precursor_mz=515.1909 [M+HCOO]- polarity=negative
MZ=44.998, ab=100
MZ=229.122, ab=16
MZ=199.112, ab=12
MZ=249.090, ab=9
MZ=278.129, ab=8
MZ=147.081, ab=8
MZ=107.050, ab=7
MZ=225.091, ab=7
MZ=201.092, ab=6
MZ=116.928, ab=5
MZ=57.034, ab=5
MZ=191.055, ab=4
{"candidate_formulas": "C16H31ClF4N4O5 (+1.7 ppm), C26H30O8 (-2.9 ppm), C21H34Cl2F6 (-3.1 ppm), C15H32ClF4N6O2P (-4.7 ppm), C16H27N10O5P (+5.0 ppm); 130 CHNOPSFCl formulas within 5 ppm", "formula": "C26H30O8", "fragments": "229.122 C15H17O2-, 199.112 C14H15O-, 44.998 CHO2-", "np_class": "Terpenoids; Triterpenoids", "groups": "lactone, ketone, furan, epoxide", "smiles": "CC1(C)OC2CC(=O)OCC23C1CC(=O)C1(C)C3CCC2(C)C(c3ccoc3)OC(=O)C3OC321", "name": "Limonin", "main_family": "Rutaceae", "instrument": "Orbitrap ID-X", "collision_energy": "NCE 60%"}
